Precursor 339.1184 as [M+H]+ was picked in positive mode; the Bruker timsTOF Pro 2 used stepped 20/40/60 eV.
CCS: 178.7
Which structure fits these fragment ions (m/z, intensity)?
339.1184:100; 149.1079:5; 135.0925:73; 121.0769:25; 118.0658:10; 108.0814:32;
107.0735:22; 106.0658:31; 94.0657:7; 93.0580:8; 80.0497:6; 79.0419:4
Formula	C16H19FN2O3S
Smiles	CCN(C(C)c1cccnc1)S(=O)(=O)c1ccc(F)c(OC)c1
